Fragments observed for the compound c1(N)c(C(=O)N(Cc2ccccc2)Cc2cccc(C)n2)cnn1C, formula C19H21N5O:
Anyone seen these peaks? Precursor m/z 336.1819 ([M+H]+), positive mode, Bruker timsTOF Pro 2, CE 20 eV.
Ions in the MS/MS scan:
m/e	Intensity	Annotation
124.0509	0.303	C5H6N3O+
149.0713	0.035	C8H9N2O+
188.1186	0.061	C11H14N3+
213.1391	1.000	C14H17N2+
214.0971	0.039	C12H12N3O+
239.1178	0.041	C15H15N2O+
336.1822	0.337	C19H22N5O+
Ion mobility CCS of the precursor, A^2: 176.9
